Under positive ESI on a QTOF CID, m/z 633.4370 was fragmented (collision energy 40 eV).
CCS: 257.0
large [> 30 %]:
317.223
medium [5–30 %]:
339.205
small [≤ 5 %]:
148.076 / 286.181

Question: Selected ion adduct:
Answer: [2M+H]+
Question: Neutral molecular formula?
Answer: C19H28N2O2
Question: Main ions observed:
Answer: 317.223 C19H29N2O2+
Question: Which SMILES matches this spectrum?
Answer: CNC(=O)c1ccc(CN(C)C(=O)CC2CCCC(C)C2)cc1
